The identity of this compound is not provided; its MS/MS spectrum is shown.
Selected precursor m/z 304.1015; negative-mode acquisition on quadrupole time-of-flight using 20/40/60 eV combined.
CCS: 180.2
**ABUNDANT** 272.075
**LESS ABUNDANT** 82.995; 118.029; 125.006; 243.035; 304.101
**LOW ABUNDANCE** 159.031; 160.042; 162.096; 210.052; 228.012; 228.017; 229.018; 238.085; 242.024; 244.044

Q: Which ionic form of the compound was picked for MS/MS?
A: [M-H]-
Q: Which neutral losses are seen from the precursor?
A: CH4O (methanol) to 272.075
Q: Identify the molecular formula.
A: C16H19NO3S
Q: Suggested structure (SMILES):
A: CCOc1ccc(C(COC)NC(=O)c2ccsc2)cc1
Q: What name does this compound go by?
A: N-[1-(4-ethoxyphenyl)-2-methoxyethyl]thiophene-3-carboxamide
